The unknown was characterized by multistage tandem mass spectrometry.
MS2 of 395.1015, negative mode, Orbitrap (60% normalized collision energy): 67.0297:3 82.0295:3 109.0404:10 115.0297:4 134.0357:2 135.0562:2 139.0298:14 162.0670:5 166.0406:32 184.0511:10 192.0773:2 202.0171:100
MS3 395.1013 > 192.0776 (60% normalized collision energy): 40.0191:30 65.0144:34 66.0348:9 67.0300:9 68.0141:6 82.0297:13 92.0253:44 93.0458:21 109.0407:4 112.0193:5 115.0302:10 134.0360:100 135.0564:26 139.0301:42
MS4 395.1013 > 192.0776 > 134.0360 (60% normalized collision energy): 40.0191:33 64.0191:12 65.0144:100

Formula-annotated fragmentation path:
C19H16ClN6O2- -(C10H6ClN3)-> C9H10N3O2- -(C3H6O)-> C6H4N3O-
adduct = [M-H]-
formula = C19H17ClN6O2
smiles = CC(=O)c1cc(C(=O)NC(C)Cn2ccc(-c3ccc(C#N)c(Cl)c3)n2)[nH]n1
